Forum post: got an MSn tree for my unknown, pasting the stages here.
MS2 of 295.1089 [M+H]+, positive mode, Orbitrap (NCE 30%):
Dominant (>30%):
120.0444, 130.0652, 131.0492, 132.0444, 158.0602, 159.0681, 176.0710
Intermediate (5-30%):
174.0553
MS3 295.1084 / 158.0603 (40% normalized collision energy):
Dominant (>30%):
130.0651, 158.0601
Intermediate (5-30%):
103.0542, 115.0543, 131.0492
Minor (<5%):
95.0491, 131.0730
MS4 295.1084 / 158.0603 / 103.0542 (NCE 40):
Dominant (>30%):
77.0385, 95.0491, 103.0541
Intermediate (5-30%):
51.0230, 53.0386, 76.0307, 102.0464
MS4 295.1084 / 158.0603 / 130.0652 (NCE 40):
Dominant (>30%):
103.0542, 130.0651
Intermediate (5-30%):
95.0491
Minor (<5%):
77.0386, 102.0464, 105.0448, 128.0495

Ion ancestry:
C17H15N2O3+, minus C7H7NO2 gives C10H8NO+, minus C2HNO gives C8H7+
C17H15N2O3+, minus C7H7NO2 gives C10H8NO+, minus CO gives C9H8N+
FORMULA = C17H14N2O3
SMILES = O=C(Nc1ccccc1)C12CC1C(=NO)c1ccccc1O2
NAME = PHCCC
